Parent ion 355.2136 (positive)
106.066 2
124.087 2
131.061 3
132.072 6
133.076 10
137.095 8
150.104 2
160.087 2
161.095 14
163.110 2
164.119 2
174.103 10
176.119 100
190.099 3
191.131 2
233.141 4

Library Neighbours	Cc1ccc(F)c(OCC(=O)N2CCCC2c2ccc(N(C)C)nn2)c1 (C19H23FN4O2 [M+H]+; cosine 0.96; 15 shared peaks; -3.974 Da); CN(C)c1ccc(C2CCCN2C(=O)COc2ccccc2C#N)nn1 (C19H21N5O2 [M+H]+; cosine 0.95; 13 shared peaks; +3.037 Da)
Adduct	[M+H]+
Candidate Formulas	C20H26N4O2 (+2.1 ppm), C13H31N4O5P (+8.8 ppm), C18H25F3N4 (+9.0 ppm); 39 CHNOPSFCl formulas within 10 ppm
Formula	C20H26N4O2
Groups	amide, benzene ring, pyrrolidine
Smiles	Cc1ccc(C)c(OCC(=O)N2CCCC2c2ccc(N(C)C)nn2)c1
Instrument	Bruker timsTOF Pro 2
Collision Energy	40 eV
Ccs	183.2
